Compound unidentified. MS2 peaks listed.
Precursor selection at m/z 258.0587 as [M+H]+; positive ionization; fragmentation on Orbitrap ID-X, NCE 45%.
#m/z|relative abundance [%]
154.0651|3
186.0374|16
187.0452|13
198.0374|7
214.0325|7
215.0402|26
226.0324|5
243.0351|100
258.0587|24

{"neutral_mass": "257.0510", "precursor_ion": "C14H12NO2S+", "fragments": "243.0351 C13H9NO2S+; 226.0324 C13H8NOS+; 215.0402 C12H9NOS+; 214.0325 C12H8NOS+; 198.0374 C12H8NS+", "neutral_losses": "CH3 (a methyl radical) to 243.0351, CH4O (methanol) to 226.0324", "formula": "C14H11NO2S", "rdbe": "10", "class": "Methoxyphenols", "groups": "phenol; methoxy; benzene ring; thiazole", "smiles": "COc1cc(-c2nc3ccccc3s2)ccc1O"}
